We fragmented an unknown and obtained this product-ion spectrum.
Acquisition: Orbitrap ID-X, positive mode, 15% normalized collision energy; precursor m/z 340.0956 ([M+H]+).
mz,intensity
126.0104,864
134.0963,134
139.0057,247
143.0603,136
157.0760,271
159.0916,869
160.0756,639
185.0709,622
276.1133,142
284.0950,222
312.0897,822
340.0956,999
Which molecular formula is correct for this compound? C17H14ClN5O. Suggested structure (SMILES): CC1Cc2ccccc2N1C(=O)c1nnn(-c2ccc(Cl)cc2)n1.
